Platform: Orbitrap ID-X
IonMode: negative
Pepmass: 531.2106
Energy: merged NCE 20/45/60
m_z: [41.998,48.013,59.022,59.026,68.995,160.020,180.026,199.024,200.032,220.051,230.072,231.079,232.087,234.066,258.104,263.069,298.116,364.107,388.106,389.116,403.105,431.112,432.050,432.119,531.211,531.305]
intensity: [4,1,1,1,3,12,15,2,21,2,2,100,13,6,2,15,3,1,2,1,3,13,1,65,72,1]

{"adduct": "[M-H]-", "formula": "C29H27F3N6O", "smiles": "CN1CCN(Cc2ccc(NC(=O)c3ccc(C)c(C#Cc4cnc5[nH]ncc5c4)c3)cc2C(F)(F)F)CC1"}
